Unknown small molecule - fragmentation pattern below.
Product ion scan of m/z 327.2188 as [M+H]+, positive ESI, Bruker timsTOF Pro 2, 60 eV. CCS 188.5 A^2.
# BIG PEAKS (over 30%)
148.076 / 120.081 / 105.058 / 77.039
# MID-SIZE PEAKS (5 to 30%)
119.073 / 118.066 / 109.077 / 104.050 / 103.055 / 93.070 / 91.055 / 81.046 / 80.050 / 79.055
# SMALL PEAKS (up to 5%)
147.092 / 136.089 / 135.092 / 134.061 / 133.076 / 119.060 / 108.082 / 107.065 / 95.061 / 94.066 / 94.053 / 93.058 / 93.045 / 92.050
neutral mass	326.2107
precursor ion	C19H27N4O+
fragments	148.076 C9H10NO+, 120.081 C8H10N+, 105.058 C7H7N+
diagnostic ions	77.039 = phenyl
formula	C19H26N4O
rdbe	9
groups	amide; aniline nitrogen; benzene ring; piperidine; pyrazole
smiles	CCn1cc(C2CCN(C(=O)c3ccc(N(C)C)cc3)CC2)cn1
name	4-[4-(1-ethyl-1H-pyrazol-4-yl)piperidine-1-carbonyl]-N,N-dimethylaniline
